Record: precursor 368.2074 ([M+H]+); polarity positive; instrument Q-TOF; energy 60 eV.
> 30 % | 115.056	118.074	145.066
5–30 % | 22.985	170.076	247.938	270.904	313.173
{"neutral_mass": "367.2008", "fragments": "145.066 C10H9O+; 115.056 C9H7+", "formula": "C20H25N5O2", "groups": "amide, tertiary amine, aniline nitrogen, benzene ring, pyrrolidine, pyrimidine", "smiles": "N1(C(=O)c2ccc3c(c2)CCC3)CCC(N(C)Cc2cc(=O)[nH]c(N)n2)C1"}
